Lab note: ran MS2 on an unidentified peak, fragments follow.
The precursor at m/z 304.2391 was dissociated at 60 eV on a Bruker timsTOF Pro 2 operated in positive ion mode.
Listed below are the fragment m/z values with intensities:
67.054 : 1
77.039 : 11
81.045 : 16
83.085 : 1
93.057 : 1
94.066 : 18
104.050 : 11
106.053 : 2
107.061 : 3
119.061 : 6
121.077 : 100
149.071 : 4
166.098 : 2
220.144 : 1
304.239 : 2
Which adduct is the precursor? [M+H]+. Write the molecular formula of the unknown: C18H29N3O. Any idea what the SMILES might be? c1ncn2c1CC(C(=O)NCC(C)(C)C1CCCCC1)CC2.
